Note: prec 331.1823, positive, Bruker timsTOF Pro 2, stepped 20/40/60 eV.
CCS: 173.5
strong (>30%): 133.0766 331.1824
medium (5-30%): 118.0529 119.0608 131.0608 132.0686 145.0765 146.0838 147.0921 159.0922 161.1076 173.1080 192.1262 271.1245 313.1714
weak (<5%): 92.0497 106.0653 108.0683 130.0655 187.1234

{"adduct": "[M+H]+", "formula": "C19H23FN2O2", "smiles": "OC1CCN(c2ccccc2NCCOc2cccc(F)c2)CC1"}
